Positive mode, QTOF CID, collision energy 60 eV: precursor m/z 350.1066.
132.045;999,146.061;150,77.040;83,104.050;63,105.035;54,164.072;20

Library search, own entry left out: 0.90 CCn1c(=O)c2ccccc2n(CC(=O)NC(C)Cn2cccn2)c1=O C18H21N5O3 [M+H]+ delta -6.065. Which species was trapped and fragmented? [M+H]+. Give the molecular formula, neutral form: C17H19NO5S. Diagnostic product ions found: 105.035 = benzoyl; 77.040 = phenyl. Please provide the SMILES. CCN(c1ccccc1C(=O)OC)S(=O)(=O)c1ccccc1OC.
